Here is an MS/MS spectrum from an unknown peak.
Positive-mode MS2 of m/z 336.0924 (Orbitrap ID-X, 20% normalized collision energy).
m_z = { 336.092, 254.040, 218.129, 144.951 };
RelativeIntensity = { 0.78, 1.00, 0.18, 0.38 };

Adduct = [M+H]+
Formula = C16H18ClN3OS
Smiles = c1cc(C(=O)N2C3CCC2CC(n2cc(C)cn2)C3)sc1Cl
